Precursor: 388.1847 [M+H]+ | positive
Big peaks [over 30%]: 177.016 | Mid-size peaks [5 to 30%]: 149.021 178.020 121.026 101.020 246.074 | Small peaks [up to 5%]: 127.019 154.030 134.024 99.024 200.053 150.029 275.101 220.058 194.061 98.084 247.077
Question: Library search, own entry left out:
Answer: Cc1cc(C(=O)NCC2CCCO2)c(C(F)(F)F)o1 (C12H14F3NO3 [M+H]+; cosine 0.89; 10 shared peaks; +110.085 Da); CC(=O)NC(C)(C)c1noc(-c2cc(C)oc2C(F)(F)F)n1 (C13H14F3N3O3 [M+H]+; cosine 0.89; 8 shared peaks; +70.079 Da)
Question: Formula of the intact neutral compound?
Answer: C18H24F3N3O3
Question: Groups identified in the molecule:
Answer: amide, tertiary amine, piperidine, piperazine, furan, trifluoromethyl
Question: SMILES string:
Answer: Cc1cc(C(=O)N2CCN(CC(=O)N3CCCCC3)CC2)c(C(F)(F)F)o1
Question: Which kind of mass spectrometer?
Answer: Bruker timsTOF Pro 2
Question: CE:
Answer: 60 eV
Question: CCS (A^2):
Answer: 195.0
